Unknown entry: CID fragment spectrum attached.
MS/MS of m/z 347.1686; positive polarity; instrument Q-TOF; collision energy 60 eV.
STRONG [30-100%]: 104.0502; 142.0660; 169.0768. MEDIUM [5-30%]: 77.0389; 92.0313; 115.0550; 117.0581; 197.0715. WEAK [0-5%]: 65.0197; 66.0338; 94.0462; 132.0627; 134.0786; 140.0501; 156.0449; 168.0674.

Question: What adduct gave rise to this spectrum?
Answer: [M+H]+
Question: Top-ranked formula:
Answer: C18H20F2N4O
Question: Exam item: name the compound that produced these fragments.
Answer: N-[1-(2,2-difluoroethyl)pyrrolidin-3-yl]-4-methyl-2-phenylpyrimidine-5-carboxamide
Question: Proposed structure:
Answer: Cc1nc(-c2ccccc2)ncc1C(=O)NC1CCN(CC(F)F)C1
